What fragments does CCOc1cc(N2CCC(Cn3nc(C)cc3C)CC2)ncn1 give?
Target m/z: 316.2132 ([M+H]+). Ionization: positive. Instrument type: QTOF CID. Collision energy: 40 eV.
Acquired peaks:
> 30 %: 192.1141 [C10H14N3O+]
5–30 %: 98.0965 [C6H12N+],124.0510 [C5H6N3O+],138.0665 [C6H8N3O+],148.0760,164.0823 [C8H10N3O+],177.1392 [C11H17N2+],220.1452 [C12H18N3O+]
≤ 5 %: 95.0241 [C4H3N2O+],109.0766 [C6H9N2+],123.0557 [C6H7N2O+],150.0664 [C7H8N3O+],152.0821 [C7H10N3O+],165.1028 [C9H13N2O+]
